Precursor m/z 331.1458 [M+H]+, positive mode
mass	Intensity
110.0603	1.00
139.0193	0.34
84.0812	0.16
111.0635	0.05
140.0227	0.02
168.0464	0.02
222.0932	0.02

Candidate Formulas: C19H23O3P (+0.1 ppm), C18H19FN2O3 (+1.7 ppm), C13H22N4O4S (+7.1 ppm), C14H15FN8O (+9.8 ppm); 57 CHNOPSFCl formulas within 10 ppm
Formula: C18H19FN2O3
Diagnostic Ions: 84.0812 = tetrahydropyridinium (piperidine type)
Smiles: c1(O)c(F)cccc1C(=O)N1CCC(Oc2ccncc2C)CC1
Instrument: Bruker timsTOF Pro 2
Collision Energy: 40 eV
Ccs: 181.0
